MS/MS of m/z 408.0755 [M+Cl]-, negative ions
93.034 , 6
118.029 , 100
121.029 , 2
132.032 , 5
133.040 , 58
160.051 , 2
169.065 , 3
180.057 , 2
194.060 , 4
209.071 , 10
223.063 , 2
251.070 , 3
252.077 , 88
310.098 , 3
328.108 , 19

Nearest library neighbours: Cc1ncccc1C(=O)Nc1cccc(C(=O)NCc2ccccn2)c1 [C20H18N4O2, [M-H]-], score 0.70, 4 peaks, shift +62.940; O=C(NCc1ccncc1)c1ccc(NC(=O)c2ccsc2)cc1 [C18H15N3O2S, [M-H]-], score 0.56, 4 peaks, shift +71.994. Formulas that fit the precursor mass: C21H15N3O4 (-0.4 ppm), C10H21Cl2F4N5O (+0.5 ppm), C15H20ClF4NO3 (-1.8 ppm), C10H17F6N3O5 (-3.1 ppm), C14H26ClFNO3PS (+4.7 ppm); 64 CHNOPSFCl formulas within 5 ppm. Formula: C21H15N3O4. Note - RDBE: 16. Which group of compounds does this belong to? Triazoles. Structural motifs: carboxylic acid, phenol, benzene ring. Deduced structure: O=C(O)c1ccc(-n2nc(-c3ccccc3O)nc2-c2ccccc2O)cc1. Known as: Deferasirox. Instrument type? Orbitrap ID-X. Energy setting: NCE 60.
